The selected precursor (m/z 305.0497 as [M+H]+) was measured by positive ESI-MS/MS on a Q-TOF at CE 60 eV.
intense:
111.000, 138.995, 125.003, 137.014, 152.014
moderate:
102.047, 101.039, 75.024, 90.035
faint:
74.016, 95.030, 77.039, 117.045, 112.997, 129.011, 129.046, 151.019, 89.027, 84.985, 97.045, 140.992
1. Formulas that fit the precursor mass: C15H10ClFN2O2 (+3.1 ppm), C14H10FN2O3P (+3.7 ppm), C15H13ClN2OS (-4.2 ppm), C11H8F4N4S (+6.1 ppm), C9H17FO6S2 (-8.7 ppm); 69 CHNOPSFCl formulas within 10 ppm
2. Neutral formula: C15H10ClFN2O2
3. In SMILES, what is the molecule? Fc1ccccc1OCc1nnc(-c2ccc(Cl)cc2)o1
4. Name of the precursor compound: 2-(4-chlorophenyl)-5-[(2-fluorophenoxy)methyl]-1,3,4-oxadiazole
